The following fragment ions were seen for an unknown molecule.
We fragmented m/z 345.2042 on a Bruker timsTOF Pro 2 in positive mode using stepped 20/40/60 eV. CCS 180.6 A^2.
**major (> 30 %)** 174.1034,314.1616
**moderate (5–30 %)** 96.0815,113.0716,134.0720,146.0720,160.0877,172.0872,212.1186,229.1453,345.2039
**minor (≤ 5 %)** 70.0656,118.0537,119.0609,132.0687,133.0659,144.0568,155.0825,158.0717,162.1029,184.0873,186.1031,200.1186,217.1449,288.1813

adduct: [M+H]+
neutral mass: 344.1961
precursor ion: C17H25N6O2+
fragments: 314.1616 C16H20N5O2+; 229.1453 C13H17N4+; 174.1034 C10H12N3+; 160.0877 C9H10N3+; 146.0720 C8H8N3+; 134.0720 C7H8N3+; 113.0716 C5H9N2O+; 96.0815 C6H10N+
neutral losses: CH5N (methylamine) to 314.1616
formula: C17H24N6O2
rdbe: 9
groups: amide, imide, tertiary amine, urea, benzene ring, imidazole
smiles: CNC(=O)NC(=O)CCN1CCCN(c2nc3ccccc3[nH]2)CC1
name: 1-{3-[4-(1H-1,3-benzodiazol-2-yl)-1,4-diazepan-1-yl]propanoyl}-3-methylurea
